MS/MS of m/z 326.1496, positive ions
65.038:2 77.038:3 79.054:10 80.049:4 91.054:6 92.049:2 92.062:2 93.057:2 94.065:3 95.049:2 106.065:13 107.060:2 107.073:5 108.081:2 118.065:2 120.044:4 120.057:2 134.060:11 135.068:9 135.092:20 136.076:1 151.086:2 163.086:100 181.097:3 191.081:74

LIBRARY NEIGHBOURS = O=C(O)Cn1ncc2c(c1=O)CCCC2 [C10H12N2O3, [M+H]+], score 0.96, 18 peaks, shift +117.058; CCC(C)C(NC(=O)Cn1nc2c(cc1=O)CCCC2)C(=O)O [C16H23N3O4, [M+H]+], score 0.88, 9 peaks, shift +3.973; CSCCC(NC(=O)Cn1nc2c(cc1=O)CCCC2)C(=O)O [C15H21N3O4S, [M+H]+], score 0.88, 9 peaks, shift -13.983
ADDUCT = [M+H]+
FORMULA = C18H19N3O3
FRAGMENTS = 191.081 C10H11N2O2+, 163.086 C9H11N2O+, 135.092 C8H11N2+, 135.068 C8H9NO+, 134.060 C8H8NO+, 106.065 C7H8N+, 91.054 C7H7+, 79.054 C6H7+
DIAGNOSTIC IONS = 77.038 = phenyl
SMILES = CC(=O)c1ccc(NC(=O)Cn2nc3c(cc2=O)CCCC3)cc1
INSTRUMENT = Orbitrap ID-X, MSn scans merged into one pseudo-MS2
COLLISION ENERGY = NCE 15/20/40/60 merged
